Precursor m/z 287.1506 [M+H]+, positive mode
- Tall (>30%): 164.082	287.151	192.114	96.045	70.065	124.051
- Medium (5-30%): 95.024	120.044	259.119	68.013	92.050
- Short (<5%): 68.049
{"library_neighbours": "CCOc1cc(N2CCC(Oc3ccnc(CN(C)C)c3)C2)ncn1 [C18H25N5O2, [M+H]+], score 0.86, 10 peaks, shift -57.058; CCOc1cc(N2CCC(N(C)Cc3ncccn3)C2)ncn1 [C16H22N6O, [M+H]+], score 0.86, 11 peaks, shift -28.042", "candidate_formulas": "C15H18N4O2 (+1.2 ppm), C14H23ClN2O2 (-5.2 ppm), C8H23N4O5P (+9.5 ppm); 24 CHNOPSFCl formulas within 10 ppm", "formula": "C15H18N4O2", "diagnostic_ions": "70.065 = pyrrolinium (proline/pyrrolidine immonium)", "rdbe": "9", "smiles": "C1CN(c2cc(OCC)ncn2)CC1Oc1ccncc1", "instrument": "Bruker timsTOF Pro 2", "collision_energy": "stepped 20/40/60 eV", "ccs": "172.1"}
